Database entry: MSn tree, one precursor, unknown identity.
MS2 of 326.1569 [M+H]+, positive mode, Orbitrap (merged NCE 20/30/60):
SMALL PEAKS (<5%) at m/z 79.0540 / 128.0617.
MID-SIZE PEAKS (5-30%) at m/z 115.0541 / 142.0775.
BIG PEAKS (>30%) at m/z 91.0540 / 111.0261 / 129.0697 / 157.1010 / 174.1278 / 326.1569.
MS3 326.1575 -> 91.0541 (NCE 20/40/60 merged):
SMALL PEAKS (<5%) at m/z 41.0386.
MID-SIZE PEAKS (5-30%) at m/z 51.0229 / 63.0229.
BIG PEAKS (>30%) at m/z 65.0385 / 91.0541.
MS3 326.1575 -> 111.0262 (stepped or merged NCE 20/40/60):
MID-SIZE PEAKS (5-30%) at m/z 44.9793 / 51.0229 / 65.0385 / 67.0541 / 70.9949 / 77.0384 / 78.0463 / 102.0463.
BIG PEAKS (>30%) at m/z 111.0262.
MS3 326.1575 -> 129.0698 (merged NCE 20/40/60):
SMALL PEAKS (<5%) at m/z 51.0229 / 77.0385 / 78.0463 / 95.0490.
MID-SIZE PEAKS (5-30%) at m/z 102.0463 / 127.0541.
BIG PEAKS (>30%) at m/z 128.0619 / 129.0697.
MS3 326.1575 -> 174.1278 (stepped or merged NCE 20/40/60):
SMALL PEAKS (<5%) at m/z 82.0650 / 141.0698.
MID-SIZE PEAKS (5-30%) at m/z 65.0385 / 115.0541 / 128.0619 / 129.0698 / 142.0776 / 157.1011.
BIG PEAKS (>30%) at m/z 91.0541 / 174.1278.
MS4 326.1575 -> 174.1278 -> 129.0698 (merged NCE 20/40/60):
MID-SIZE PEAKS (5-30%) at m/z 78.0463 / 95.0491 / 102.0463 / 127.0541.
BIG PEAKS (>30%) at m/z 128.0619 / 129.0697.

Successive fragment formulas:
C20H24NOS+ -(C13H17NOS)-> C7H7+
C20H24NOS+ -(C14H17NO)-> C6H7S+
C20H24NOS+ -(C10H15NOS)-> C10H9+
C20H24NOS+ -(C8H8OS)-> C12H16N+ -(C2H7N)-> C10H9+
- Formula: C20H23NOS
- Annotation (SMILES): Cc1ccsc1CCC(=O)N1CC2(CC(c3ccccc3)C2)C1
